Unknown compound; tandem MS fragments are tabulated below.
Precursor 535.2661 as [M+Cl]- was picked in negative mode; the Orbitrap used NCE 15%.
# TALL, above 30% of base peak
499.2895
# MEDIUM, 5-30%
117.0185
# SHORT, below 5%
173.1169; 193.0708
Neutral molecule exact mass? 500.2985. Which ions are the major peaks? 499.2895 C26H43O9-, 173.1169 C9H17O3-. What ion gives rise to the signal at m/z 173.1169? C9H17O3-. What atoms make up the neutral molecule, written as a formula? C26H44O9. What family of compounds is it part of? Fatty Acyls / Fatty acids and conjugates. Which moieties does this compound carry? carboxylic acid, ester, alcohol, epoxide, long alkyl chain. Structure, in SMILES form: CC(=CC(=O)OCCCCCCCCC(=O)O)CC1OCC(CC2OC2C(C)C(C)O)C(O)C1O. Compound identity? Mupirocin. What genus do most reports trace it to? Pseudomonas.
